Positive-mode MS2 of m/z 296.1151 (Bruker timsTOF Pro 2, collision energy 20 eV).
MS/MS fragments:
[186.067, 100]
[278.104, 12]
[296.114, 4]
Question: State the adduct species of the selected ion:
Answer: [M+H]+
Question: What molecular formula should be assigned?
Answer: C15H13N5O2
Question: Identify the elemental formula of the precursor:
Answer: C15H14N5O2+
Question: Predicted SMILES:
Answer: n1ccc(O)c(NC(=O)c2ccc(-n3cncn3)cc2C)c1
Question: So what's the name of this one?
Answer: N-(4-hydroxypyridin-3-yl)-2-methyl-4-(1H-1,2,4-triazol-1-yl)benzamide
